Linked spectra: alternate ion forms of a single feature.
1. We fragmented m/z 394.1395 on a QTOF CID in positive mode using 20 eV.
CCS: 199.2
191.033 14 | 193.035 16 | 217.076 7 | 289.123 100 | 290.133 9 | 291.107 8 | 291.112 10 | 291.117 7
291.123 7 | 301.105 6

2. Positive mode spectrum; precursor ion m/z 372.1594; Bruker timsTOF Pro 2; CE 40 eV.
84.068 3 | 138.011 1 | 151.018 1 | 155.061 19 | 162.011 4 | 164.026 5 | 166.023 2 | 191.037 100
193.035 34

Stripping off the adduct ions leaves 371.1503 from 394.1395 as [M+Na]+, 371.1521 from 372.1594 as [M+H]+.
- Formula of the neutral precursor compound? C19H22ClN5O
- Propose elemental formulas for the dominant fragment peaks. from the [M+H]+ precursor, 191.037 C10H8ClN2+, 162.011 C9H5ClN+, 155.061 C10H7N2+
- Suggested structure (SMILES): Cc1cc(CN2CCN(Cc3cnn(-c4ccc(Cl)cc4)c3)CC2)no1
